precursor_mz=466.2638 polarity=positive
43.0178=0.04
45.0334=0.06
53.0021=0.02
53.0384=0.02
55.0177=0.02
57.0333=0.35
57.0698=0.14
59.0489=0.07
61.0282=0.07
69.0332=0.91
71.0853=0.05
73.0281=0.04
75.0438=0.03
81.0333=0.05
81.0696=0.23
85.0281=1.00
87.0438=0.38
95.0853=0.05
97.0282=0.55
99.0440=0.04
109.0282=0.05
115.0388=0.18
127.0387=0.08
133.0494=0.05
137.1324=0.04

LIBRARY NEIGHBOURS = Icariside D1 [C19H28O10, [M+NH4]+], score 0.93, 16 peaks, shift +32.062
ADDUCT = [M+NH4]+
NEUTRAL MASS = 448.2308
CANDIDATE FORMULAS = C21H36O10 (-1.9 ppm), C18H36N6O3S2 (+2.1 ppm), C17H33ClN8O4 (-3.0 ppm), C18H36F4N4S2 (-4.0 ppm), C12H30F2N10O6 (-4.0 ppm); 73 CHNOPSFCl formulas within 5 ppm
FORMULA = C21H36O10
PRECURSOR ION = C21H40NO10+
DIAGNOSTIC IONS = 57.0698 = butyl cation
RDBE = 4
SMILES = OC1C(COC2OCC(O)(CO)C2O)OC(OCC2CCC3CC2C3(C)C)C(O)C1O
INSTRUMENT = Orbitrap ID-X
COLLISION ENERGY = NCE 60%
